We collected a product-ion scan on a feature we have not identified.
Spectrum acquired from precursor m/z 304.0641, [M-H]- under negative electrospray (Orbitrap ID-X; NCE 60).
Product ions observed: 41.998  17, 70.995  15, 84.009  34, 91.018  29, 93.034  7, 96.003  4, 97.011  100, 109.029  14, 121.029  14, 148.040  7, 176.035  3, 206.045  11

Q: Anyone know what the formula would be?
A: C15H15NO4S
Q: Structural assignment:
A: Cc1ccsc1C(O)CNC(=O)c1ccc2c(c1)OCO2
